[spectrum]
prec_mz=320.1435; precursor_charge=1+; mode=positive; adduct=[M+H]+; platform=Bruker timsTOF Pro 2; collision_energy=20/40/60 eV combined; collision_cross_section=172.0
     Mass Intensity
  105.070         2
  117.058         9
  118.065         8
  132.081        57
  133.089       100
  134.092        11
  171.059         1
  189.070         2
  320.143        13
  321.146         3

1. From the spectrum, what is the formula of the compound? C16H21N3O2S
2. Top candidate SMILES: Cc1cccc2c1N(S(=O)(=O)c1cn(CC(C)C)cn1)CC2
